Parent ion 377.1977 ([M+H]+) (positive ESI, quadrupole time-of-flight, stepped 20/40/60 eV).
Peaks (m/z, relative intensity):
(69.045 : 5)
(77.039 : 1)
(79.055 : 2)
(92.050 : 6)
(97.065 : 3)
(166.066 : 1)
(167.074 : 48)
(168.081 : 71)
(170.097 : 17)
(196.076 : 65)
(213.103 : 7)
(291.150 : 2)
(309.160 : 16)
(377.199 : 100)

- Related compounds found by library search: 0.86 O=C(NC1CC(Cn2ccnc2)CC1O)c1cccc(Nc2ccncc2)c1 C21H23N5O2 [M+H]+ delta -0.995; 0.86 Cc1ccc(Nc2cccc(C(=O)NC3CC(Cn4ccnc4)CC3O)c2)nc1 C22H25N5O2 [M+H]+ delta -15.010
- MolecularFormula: C22H24N4O2
- Count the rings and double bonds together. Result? 13
- Propose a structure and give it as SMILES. c1ccc(C(=O)NC2CC(Cn3ccnc3)CC2O)cc1Nc1ccccc1
